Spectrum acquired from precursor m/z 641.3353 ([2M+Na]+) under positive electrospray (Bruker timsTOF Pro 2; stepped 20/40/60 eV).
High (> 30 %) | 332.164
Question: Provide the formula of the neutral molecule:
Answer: C20H23NO2
